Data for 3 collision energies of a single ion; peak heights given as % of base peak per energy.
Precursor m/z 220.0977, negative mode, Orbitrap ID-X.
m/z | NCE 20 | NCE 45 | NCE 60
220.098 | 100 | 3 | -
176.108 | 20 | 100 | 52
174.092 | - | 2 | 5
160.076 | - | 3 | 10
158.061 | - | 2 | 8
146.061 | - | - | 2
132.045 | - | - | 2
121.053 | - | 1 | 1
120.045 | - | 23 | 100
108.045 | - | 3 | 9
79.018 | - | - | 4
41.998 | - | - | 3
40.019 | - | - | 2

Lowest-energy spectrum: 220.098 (C12H14NO3-) on top. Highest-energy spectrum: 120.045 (C7H6NO-) on top.
Q: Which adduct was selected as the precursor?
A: [M-H]-
Q: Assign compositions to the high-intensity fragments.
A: 176.108 C11H14NO-; 160.076 C10H10NO-; 120.045 C7H6NO-
Q: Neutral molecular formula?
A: C12H15NO3
Q: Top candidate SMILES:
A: CC1(C)CCc2[nH]c(=O)c(C(=O)O)cc2C1
